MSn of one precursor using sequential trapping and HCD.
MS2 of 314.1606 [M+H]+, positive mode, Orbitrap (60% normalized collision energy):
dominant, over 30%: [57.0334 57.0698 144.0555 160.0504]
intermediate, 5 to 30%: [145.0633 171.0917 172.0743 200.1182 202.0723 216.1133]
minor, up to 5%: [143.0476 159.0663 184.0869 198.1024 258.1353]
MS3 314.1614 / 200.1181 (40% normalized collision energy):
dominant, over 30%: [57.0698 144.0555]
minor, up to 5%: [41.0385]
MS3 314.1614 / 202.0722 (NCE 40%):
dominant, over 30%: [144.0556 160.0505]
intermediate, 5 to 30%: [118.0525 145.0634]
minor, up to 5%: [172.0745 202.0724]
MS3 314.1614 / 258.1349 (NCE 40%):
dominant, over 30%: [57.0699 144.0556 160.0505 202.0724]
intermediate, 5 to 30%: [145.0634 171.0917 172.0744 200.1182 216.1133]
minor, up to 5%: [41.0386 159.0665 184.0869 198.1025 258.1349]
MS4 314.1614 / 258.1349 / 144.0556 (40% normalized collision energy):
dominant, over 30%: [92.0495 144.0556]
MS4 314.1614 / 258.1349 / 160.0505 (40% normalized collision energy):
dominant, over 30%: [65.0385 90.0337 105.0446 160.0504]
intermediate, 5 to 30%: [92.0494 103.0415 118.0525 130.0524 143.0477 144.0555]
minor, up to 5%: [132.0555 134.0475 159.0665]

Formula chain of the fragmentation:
C16H20N5O2+, minus C7H12O gives C9H8N5O+
C16H20N5O2+, minus C3H4O gives C13H16N5O+
formula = C16H19N5O2
smiles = CCC(=O)Nc1nonc1-c1nc2ccccc2n1CC(C)C
